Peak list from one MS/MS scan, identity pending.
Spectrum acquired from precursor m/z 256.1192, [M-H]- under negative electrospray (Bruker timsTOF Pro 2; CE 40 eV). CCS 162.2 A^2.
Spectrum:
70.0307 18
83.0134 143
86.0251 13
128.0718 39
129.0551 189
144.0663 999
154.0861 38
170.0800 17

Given [M-H]-, one obtains M = 256.1192 + 1.0073 = 257.1265 Da.
Neutral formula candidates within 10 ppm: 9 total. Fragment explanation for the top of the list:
C12H19NO5 +0.6 ppm, 100%
C10H21F2NO2S +1.4 ppm, 86%
C10H16FN5O2 -9.0 ppm, 100%
Candidate C12H19NO5 preferred (+0.6 ppm, RDBE 4); candidates such as C10H16FN5O2 achieve the same coverage only with more heteroatom kinds.
Identify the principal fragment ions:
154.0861 C8H12NO2-, loss of C4H6O3
144.0663 C6H10NO3-, loss of C6H8O2
129.0551 C6H9O3-, loss of C6H9NO2
128.0718 C6H10NO2-, loss of C6H8O3
83.0134 C4H3O2-, loss of C8H15NO3
The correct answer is 2-{4-[2-(cyclopropylmethoxy)acetyl]morpholin-3-yl}acetic acid, C12H19NO5, SMILES O=C(O)CC1COCCN1C(=O)COCC1CC1.
